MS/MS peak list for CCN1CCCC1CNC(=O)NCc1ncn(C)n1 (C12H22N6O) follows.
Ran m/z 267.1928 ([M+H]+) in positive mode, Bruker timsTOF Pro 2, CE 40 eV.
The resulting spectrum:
	112.1123   1.00 = C7H14N+
	155.1181   0.79 = C8H15N2O+
	127.0869   0.52 = C6H11N2O+
	84.0813   0.34 = C5H10N+
	96.0562   0.20 = C4H6N3+
	110.0964   0.06 = C7H12N+
	82.0659   0.06 = C5H8N+
	113.0821   0.04 = C4H9N4+
	99.0926   0.02 = C5H11N2+
